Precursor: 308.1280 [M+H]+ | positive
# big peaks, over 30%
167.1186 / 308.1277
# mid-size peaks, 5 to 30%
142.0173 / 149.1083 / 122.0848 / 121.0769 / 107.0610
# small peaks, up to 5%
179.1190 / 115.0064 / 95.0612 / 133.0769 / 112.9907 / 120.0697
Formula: C14H18ClN5O
Smiles: Cn1ccnc1C1OCCCC1CNc1ncc(Cl)cn1
Instrument: Bruker timsTOF Pro 2
Collision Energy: 20/40/60 eV combined
Ccs: 167.8
